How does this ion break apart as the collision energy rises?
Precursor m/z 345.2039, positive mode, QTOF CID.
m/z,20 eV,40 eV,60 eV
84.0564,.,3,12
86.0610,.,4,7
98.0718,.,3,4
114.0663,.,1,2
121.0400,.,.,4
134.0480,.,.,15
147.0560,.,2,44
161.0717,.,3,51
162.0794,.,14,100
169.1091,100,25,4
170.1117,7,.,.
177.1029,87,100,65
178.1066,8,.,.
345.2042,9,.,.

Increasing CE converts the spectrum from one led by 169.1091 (C7H13N4O+) to one led by 162.0794 (C7H8N5+).
Ion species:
[M+H]+
Key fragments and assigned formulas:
177.1029 C10H13N2O+; 169.1091 C7H13N4O+; 162.0794 C7H8N5+; 161.0717 C9H9N2O+; 147.0560 C8H7N2O+; 134.0480 C5H4N5+; 84.0564 C3H6N3+
Write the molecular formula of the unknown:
C17H24N6O2
SMILES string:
Cn1cnnc1C1CN(C(=O)Nc2ccc(C(C)(C)C)nc2)CCO1
